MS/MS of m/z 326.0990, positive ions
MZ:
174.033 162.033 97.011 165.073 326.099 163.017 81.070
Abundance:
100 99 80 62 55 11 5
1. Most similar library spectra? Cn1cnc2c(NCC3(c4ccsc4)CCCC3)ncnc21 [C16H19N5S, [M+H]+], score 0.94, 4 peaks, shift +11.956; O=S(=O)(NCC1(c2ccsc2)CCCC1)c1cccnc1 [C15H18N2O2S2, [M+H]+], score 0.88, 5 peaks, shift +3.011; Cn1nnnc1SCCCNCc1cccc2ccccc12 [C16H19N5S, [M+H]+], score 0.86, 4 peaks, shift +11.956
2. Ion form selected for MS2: [M+H]+
3. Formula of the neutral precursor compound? C14H19N3O2S2
4. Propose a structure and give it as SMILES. Cn1cnc(S(=O)(=O)NCC2(c3cccs3)CCCC2)c1
5. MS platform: Orbitrap ID-X
6. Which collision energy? 20% (normalized)
